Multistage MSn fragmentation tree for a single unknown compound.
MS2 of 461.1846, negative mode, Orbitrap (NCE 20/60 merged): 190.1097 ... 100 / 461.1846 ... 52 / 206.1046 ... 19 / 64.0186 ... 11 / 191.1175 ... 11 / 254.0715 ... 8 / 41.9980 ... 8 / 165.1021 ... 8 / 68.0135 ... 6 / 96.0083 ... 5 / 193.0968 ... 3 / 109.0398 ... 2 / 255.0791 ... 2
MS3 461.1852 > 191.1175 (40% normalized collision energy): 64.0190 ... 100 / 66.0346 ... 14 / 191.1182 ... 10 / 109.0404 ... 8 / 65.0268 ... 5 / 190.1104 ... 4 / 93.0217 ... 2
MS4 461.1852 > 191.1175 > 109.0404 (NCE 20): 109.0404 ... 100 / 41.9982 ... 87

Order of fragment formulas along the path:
C22H29N4O5S- -(C11H14N2O4S)-> C11H15N2O- -(C6H10)-> C5H5N2O-
ADDUCT: [M-H]-
FORMULA: C22H30N4O5S
NAME: 1-{[5-(AZEPANE-1-CARBONYL)-1H-PYRROL-3-YL]SULFONYL}-N-[(FURAN-2-YL)METHYL]PIPERIDINE-3-CARBOXAMIDE
SMILES: O=C(NCc1ccco1)C1CCCN(S(=O)(=O)c2c[nH]c(C(=O)N3CCCCCC3)c2)C1
